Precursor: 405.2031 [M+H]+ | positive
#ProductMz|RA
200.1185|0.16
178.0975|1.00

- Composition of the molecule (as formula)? C22H24N6O2
- Fragment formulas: 200.1185 C12H14N3+, 178.0975 C9H12N3O+
- What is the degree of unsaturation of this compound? 14
- Structure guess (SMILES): Cn1nc2c(c1NC(=O)C(=O)N1CCc3c(cnn3-c3ccccc3)C1)CCCC2
- Which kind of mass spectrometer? Orbitrap ID-X
- Energy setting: 30% (normalized)
